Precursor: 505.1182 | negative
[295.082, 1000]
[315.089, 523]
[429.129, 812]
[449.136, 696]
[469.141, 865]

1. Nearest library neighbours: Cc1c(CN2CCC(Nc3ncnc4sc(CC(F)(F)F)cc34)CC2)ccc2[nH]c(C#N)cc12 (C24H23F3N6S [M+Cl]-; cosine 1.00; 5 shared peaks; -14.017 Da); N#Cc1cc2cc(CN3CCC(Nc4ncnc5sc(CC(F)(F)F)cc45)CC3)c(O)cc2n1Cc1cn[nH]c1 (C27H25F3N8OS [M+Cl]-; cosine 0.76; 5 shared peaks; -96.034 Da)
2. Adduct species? [M+Cl]-
3. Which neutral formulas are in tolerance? C21H27ClF4O5 (+1.0 ppm), C23H21F3N6S (-2.7 ppm), C21H30ClF3O4S (-3.7 ppm), C14H33Cl2FN6O2S2 (+4.4 ppm); 175 CHNOPSFCl formulas within 5 ppm
4. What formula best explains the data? C23H21F3N6S
5. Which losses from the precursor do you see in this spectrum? ClH (hydrogen chloride) to 469.141
6. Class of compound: Thienopyrimidines
7. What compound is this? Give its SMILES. c1(CN2CCC(Nc3ncnc4sc(CC(F)(F)F)cc34)CC2)ccc2[nH]c(C#N)cc2c1
8. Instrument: Orbitrap ID-X, MSn scans merged into one pseudo-MS2
9. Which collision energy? NCE 15/20/40/60 merged
